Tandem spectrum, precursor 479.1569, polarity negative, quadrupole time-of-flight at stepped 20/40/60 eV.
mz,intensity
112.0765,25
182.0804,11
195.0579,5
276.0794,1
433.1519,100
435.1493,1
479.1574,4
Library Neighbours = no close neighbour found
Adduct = [M+HCOO]-
Formula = C20H26ClF3N2O3
Neutral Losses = CH2O2 (formic acid from the adduct) to 433.1519
Smiles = CC1(C)CN(C(=O)NCC2(c3cccc(Cl)c3)CCOCC2)CC(C(F)(F)F)O1
